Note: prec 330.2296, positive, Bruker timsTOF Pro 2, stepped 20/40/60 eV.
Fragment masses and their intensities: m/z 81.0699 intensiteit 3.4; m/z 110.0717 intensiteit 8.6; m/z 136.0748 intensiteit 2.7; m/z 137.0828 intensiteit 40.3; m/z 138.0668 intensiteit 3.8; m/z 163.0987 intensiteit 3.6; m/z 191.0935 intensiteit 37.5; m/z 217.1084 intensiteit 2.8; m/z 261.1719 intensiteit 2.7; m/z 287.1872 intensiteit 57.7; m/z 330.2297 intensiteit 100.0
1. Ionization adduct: [M+H]+
2. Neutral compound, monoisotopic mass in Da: 329.2216
3. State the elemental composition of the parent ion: C18H28N5O+
4. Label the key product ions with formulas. 287.1872 C16H23N4O+, 191.0935 C9H11N4O+, 163.0987 C8H11N4+, 137.0828 C6H9N4+, 81.0699 C6H9+
5. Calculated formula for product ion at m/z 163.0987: C8H11N4+
6. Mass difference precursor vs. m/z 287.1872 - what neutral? C2H5N
7. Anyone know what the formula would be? C18H27N5O
8. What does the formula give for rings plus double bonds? 8
9. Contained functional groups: amide, secondary amine, aniline nitrogen, piperazine, pyrimidine
10. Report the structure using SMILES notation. O=C(Nc1cnc(N2CCNCC2)nc1)C1CC2(CCCCC2)C1
